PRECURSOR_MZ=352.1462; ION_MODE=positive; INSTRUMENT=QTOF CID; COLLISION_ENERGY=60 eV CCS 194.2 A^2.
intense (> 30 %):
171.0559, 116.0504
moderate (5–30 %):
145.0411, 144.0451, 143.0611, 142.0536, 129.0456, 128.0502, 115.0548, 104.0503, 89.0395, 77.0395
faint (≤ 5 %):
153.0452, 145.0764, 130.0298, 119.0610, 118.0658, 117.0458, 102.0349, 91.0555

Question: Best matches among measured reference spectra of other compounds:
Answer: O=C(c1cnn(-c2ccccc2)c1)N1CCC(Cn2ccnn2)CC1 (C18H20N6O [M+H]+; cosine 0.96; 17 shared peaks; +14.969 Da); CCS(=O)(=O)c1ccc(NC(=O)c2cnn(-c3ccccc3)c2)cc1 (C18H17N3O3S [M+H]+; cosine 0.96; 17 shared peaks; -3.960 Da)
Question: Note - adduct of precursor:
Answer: [M+H]+
Question: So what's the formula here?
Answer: C20H18FN3O2
Question: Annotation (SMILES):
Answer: O=C(Nc1ccc(OC2CCC2)c(F)c1)c1cnn(-c2ccccc2)c1
